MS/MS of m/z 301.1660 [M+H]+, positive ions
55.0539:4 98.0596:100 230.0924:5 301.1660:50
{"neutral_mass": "300.1586", "formula": "C16H20N4O2", "fragments": "230.0924 C12H12N3O2+; 98.0596 C5H8NO+; 55.0539 C4H7+", "neutral_losses": "C4H9N (pyrrolidine) to 230.0924", "smiles": "O=C(N1CCCC1)N1CCN(c2nc3ccccc3o2)CC1", "instrument": "Orbitrap ID-X", "collision_energy": "NCE 20%"}
